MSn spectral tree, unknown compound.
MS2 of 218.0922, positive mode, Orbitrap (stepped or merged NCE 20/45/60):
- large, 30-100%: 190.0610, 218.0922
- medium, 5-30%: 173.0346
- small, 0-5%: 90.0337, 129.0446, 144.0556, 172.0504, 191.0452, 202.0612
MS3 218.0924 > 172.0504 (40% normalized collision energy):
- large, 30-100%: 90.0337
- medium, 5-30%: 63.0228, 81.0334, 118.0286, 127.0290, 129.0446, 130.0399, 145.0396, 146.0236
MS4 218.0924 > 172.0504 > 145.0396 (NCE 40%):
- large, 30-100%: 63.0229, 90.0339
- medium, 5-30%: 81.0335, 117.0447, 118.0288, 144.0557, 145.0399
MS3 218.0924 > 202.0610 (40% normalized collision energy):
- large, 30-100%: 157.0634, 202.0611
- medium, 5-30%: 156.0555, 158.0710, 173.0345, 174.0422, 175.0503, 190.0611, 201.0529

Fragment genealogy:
C11H12N3O2+ -(C2H6O)-> C9H6N3O+ -(CHN)-> C8H5N2O+
C11H12N3O2+ -(CH4)-> C10H8N3O2+
Adduct: [M+H]+
Formula: C11H11N3O2
Smiles: n1cnc(NCC)c2ccc(C(=O)O)cc12
Name: 4-(ethylamino)quinazoline-7-carboxylic acid
